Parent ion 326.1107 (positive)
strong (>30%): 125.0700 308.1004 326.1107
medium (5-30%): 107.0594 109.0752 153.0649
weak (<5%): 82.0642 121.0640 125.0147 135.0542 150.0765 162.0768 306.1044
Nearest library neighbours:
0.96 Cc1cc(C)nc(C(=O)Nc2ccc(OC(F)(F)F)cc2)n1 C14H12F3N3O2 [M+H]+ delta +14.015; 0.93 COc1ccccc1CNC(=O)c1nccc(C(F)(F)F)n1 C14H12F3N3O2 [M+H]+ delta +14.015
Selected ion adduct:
[M+H]+
Determine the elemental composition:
C15H14F3N3O2
What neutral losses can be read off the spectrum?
H2O (water) to 308.1004; FH (hydrogen fluoride) to 306.1044
Anyone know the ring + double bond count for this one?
9
Substructures:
amide, methoxy, benzene ring, pyrimidine, trifluoromethyl
Which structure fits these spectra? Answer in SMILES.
COc1ccc(C(F)(F)F)cc1NC(=O)c1nc(C)cc(C)n1
Which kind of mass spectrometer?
Orbitrap ID-X
Collision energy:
30% (normalized)
